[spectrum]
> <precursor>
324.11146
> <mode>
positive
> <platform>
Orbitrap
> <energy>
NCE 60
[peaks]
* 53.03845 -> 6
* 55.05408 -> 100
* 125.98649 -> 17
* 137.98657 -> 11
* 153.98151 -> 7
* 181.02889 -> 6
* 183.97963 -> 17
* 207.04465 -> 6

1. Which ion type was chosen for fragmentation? [M+H]+
2. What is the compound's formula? C15H18ClN3O3
3. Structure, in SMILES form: O=C(c1ccc([N+](=O)[O-])cc1Cl)N1CCN(CC2CC2)CC1
